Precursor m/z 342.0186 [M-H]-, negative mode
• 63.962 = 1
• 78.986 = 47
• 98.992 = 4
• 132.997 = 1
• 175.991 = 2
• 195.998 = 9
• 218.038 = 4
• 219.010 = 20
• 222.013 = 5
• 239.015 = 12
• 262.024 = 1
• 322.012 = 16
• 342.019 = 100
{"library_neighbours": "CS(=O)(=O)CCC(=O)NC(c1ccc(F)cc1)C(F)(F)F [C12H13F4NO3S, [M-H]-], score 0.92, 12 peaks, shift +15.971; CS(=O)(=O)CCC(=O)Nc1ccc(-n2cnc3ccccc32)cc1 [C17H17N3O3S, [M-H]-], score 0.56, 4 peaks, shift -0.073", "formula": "C12H13ClF3NO3S", "fragments": "322.012 C12H11ClF2NO3S-; 222.013 C11H6ClFNO-; 195.998 C9H4ClFNO-; 78.986 CH3O2S-", "smiles": "CS(=O)(=O)CCC(=O)NC(c1ccc(Cl)cc1)C(F)(F)F", "instrument": "Bruker timsTOF Pro 2", "collision_energy": "20 eV", "ccs": "168.5"}
